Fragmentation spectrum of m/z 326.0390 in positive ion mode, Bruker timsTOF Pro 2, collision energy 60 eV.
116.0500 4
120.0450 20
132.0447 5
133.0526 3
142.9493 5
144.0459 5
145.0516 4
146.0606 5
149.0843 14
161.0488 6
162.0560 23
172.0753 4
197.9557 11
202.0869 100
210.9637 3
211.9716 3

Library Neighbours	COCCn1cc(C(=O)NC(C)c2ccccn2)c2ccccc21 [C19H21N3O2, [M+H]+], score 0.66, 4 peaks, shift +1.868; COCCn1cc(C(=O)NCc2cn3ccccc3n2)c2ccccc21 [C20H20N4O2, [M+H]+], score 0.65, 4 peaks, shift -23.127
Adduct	[M+H]+
Formula	C14H16BrNO3
Groups	amide; benzene ring; aryl bromide
Smiles	CC1CN(C(=O)C2CCOC2)c2cc(Br)ccc2O1
